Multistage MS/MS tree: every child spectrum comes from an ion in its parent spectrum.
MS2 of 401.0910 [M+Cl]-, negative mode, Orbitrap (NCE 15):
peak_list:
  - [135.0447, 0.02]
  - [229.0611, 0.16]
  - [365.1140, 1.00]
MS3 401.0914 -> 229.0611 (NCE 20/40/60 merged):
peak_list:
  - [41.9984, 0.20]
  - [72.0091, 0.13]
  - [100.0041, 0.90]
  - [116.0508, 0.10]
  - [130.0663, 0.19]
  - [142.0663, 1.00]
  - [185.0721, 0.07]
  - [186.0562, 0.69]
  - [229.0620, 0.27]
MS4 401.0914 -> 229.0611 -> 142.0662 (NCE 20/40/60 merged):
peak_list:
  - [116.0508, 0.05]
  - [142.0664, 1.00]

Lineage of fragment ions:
C20H18ClN2O5- -(C8H9ClO2)-> C12H9N2O3- -(C2HNO3)-> C10H8N-
Question: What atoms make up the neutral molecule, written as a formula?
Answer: C20H18N2O5
Question: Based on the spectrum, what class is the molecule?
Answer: Organic acids and derivatives > Carboxylic acids and derivatives
Question: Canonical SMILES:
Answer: O=C(C=Cc1ccc(O)c(O)c1)NC(Cc1c[nH]c2ccccc12)C(=O)O
Question: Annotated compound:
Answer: N-Caffeoyltryptophan
Question: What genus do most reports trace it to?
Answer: Coffea
